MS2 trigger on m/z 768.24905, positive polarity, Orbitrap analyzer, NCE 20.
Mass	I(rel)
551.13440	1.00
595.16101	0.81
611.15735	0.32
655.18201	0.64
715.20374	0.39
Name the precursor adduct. [M+NH4]+
Neutral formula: C38H38O16
Biosynthetic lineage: Polyketides > Polycyclic aromatic polyketides
Structure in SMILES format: O1C23C(=O)CC(C)(O)C(C(C)OC(C)=O)C12C(=O)c1ccc(-c2ccc4c(c2O)C(O)C25OC2(C4=O)C(C(C)OC(C)=O)C(C)(O)CC5=O)c(O)c1C3O
Best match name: Julichrome Q3-3
What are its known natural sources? Streptomyces afghaniensis
